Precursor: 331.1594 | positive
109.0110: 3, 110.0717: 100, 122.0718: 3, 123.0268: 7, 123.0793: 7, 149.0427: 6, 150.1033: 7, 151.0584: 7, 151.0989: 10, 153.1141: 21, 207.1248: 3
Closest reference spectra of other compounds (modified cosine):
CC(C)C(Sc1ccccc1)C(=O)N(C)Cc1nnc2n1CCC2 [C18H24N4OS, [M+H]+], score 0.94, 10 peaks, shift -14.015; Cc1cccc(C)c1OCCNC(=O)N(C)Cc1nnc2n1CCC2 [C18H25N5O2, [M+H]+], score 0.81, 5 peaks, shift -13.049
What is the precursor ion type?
[M+H]+
Elemental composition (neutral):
C17H22N4OS
DBE:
9
In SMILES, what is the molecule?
S(c1ccccc1)C(CC)C(=O)N(C)Cc1nnc2n1CCC2
Compound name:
N-methyl-2-(phenylsulfanyl)-N-({5H,6H,7H-pyrrolo[2,1-c][1,2,4]triazol-3-yl}methyl)butanamide
Instrument:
Bruker timsTOF Pro 2
Energy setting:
40 eV
CCS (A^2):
174.7
